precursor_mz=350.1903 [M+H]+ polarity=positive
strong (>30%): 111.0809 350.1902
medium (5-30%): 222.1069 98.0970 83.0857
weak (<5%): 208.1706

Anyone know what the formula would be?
C18H27N3O2S
Which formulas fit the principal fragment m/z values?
222.1069 C11H16N3S+; 111.0809 C7H11O+; 98.0970 C6H12N+
Moieties:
amide
Tentative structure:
CC(C)C1(C(=O)N2CCCCC(NC(=O)c3csnc3C)C2)CC1
Instrument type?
Bruker timsTOF Pro 2
Which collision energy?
20 eV
Collision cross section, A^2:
186.3
